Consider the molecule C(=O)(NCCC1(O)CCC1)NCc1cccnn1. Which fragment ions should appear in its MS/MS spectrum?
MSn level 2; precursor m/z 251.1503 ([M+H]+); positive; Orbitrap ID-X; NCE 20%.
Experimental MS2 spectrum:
LARGE [30-100%]	110.0710, 136.0503
MEDIUM [5-30%]	98.0962, 116.1067
SMALL [0-5%]	233.1398, 251.1503
